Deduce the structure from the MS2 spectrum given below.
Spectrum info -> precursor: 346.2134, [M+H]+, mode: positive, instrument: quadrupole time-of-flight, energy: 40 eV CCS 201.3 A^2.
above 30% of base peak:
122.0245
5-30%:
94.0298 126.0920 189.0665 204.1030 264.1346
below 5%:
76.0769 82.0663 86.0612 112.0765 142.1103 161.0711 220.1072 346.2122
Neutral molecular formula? C19H27N3O3
Give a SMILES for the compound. C1C2OCCN(C)C2CN1C(=O)c1ccnc(OC2CCCCC2)c1
Name: 4-[(4aS,7aR)-4-methyl-octahydropyrrolo[3,4-b][1,4]oxazine-6-carbonyl]-2-(cyclohexyloxy)pyridine
